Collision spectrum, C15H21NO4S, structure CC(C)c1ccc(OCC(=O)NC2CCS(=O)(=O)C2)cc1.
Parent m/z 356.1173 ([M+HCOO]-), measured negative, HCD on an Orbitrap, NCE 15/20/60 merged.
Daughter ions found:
intense (30-100%): 134.0967	192.1029	310.1119
moderate (5-30%): 44.9977	63.9618	78.9853	135.0808
faint (0-5%): 160.1123	188.1434
